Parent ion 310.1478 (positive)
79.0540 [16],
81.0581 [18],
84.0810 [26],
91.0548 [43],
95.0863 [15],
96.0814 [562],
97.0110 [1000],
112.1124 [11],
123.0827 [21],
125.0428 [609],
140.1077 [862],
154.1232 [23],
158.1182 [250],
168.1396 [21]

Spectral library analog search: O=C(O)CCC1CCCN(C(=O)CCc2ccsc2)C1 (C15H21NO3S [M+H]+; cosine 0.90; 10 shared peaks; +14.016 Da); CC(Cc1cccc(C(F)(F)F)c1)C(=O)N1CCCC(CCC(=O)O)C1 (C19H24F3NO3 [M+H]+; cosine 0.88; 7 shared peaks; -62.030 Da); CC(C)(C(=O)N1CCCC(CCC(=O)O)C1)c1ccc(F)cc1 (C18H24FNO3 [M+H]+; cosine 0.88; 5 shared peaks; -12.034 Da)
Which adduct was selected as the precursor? [M+H]+
Candidate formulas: C16H23NO3S (+2.1 ppm), C12H22F2N3O2P (-4.0 ppm), C13H21F2NO5 (+5.6 ppm), C8H20ClN9O2 (-7.5 ppm); 25 CHNOPSFCl formulas within 10 ppm
Which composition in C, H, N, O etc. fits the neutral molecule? C16H23NO3S
Present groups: carboxylic acid, amide, piperidine, thiophene
Structure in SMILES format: CC(Cc1cccs1)C(=O)N1CCCC(CCC(=O)O)C1
Instrument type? Bruker timsTOF Pro 2
Which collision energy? 40 eV
Collision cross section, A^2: 167.0
